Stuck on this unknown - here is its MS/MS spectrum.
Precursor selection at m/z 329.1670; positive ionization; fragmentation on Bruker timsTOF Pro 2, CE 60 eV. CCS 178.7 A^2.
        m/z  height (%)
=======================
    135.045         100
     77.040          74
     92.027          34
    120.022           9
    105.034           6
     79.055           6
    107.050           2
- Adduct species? [M+H]+
- Identify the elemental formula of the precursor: C19H22FN2O2+
- Can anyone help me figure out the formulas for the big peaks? 135.045 C8H7O2+
- Fragment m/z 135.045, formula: C8H7O2+
- Fingerprint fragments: 135.045 = methylenedioxybenzyl or methoxybenzoyl
- Top-ranked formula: C19H21FN2O2
- Note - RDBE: 10
- Moieties: amide, methoxy, aniline nitrogen, benzene ring, piperazine, aryl fluoride
- Canonical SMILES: COc1ccccc1C(=O)N1CCN(c2cccc(F)c2)CC1C
